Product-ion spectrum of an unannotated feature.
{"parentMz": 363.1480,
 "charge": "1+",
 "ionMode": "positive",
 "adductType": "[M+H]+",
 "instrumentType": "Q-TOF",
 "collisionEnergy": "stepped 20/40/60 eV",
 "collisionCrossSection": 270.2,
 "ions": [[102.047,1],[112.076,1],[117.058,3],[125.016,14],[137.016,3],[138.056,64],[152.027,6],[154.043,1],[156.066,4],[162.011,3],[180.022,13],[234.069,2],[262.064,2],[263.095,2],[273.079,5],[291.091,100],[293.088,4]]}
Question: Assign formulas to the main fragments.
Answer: 291.091 C15H16ClN2O2+; 273.079 C15H14ClN2O+; 180.022 C9H7ClNO+; 162.011 C9H5ClN+; 152.027 C8H7ClN+; 138.056 C7H8NO2+; 137.016 C8H6Cl+; 125.016 C7H6Cl+
Question: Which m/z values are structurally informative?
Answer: 125.016 = chlorobenzyl
Question: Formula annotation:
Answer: C19H23ClN2O3
Question: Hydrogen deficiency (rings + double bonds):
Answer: 9
Question: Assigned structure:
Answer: CC(C)c1cc(C(=O)N2CC(c3ccccc3Cl)OCC2(C)C)no1
